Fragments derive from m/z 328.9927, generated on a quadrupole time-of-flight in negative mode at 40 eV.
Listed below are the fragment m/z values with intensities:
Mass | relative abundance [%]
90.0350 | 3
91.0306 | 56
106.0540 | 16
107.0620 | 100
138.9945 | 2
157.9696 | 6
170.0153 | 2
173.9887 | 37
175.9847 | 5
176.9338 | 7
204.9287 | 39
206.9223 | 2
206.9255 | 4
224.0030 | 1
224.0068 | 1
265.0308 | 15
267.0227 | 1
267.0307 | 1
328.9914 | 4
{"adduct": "[M-H]-", "formula": "C13H12Cl2N2O2S", "name": "4,5-dichloro-2-methyl-N-(6-methylpyridin-2-yl)benzene-1-sulfonamide", "smiles": "Cc1cccc(NS(=O)(=O)c2cc(Cl)c(Cl)cc2C)n1"}
